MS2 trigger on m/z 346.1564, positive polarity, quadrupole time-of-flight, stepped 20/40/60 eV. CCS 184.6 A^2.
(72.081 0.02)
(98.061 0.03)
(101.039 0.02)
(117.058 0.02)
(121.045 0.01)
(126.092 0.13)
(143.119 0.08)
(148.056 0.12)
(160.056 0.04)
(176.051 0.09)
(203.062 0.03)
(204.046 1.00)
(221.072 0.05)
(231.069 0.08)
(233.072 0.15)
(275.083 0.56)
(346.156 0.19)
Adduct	[M+H]+
Neutral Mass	345.1489
Formula	C18H20FN3O3
Smiles	Cc1cc(F)cc2c(=O)c(C(=O)NCCC(=O)N3CCCC3)c[nH]c12
